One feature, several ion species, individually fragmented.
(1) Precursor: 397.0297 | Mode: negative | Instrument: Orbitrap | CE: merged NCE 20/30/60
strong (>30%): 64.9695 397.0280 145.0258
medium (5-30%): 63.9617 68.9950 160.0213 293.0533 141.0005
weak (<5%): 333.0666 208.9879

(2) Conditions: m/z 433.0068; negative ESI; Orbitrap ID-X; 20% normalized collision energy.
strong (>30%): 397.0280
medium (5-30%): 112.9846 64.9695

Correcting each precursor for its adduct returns 398.0370 from 397.0297 as [M-H]-; 398.0374 from 433.0068 as [M+Cl]-.
{"formula": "C17H13F3N2O2S2", "smiles": "O=S(=O)(NCc1ccnc(-c2ccsc2)c1)c1ccccc1C(F)(F)F"}
